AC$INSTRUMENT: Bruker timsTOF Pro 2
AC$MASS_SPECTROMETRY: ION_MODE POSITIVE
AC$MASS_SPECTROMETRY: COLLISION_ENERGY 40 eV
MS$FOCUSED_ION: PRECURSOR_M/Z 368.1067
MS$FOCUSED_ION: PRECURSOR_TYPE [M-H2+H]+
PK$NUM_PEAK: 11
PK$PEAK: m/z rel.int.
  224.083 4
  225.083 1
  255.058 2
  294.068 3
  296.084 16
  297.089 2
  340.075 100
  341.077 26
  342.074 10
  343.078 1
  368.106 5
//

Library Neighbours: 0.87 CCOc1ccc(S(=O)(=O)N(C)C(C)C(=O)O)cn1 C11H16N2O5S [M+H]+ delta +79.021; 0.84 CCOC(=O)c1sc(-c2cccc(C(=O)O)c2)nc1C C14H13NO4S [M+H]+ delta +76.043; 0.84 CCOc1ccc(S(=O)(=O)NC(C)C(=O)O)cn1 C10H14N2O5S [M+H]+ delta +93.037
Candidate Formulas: C19H19N3O3S (+1.0 ppm), C15H22ClF2NO5 (-1.0 ppm), C14H22F3N3OS2 (-1.5 ppm), C11H23F4N3O2S2 (-4.6 ppm); 103 CHNOPSFCl formulas within 10 ppm
Formula: C19H19N3O3S
Groups: ester; amide; benzene ring; pyridine; thiazole
Smiles: CCOC(=O)c1sc(NC(=O)c2cc3cc(C)ccc3nc2C)nc1C
